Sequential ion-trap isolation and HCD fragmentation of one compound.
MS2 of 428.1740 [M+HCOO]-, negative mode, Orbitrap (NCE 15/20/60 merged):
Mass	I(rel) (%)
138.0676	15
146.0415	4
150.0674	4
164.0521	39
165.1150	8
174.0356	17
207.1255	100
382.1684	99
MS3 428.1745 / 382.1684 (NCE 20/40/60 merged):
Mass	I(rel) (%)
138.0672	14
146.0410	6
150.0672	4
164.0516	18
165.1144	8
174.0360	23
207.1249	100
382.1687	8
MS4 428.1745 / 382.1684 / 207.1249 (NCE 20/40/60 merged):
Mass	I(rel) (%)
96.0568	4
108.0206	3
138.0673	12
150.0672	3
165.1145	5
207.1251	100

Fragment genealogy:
C21H23FN5O4-, minus CH2O2 gives C20H21FN5O2-, minus C10H6FNO gives C10H15N4O-
{"formula": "C20H22FN5O2", "smiles": "CC(=O)Nc1cn[nH]c1C1CCCN(C(=O)Cc2c[nH]c3cc(F)ccc23)C1"}
